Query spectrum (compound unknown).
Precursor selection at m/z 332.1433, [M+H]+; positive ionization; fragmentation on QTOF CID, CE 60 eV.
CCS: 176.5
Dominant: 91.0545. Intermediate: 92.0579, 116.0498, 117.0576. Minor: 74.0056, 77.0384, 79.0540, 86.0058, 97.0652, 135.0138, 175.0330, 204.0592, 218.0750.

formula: C17H21N3O2S
smiles: c1ccc(Cc2nnc(N3CCOC(C4CCCO4)C3)s2)cc1
name: 4-(5-benzyl-1,3,4-thiadiazol-2-yl)-2-(oxolan-2-yl)morpholine
